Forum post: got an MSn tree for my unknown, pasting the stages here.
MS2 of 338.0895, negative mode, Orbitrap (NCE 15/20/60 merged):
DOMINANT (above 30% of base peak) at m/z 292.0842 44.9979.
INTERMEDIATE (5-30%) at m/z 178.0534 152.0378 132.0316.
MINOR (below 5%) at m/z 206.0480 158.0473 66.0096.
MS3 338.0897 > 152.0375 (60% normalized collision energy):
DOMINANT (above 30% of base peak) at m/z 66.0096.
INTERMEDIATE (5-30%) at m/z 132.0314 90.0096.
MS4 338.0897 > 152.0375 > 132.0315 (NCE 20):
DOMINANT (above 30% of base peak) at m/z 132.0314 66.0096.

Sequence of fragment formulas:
C13H13FN5O5- -(C8H10O5)-> C5H3FN5- -(FH)-> C5H2N5-
Q: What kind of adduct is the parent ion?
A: [M+HCOO]-
Q: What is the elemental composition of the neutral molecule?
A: C12H12FN5O3
Q: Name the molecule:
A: Islatravir
Q: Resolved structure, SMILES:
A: C#CC1(CO)OC(n2cnc3c(N)nc(F)nc32)CC1O
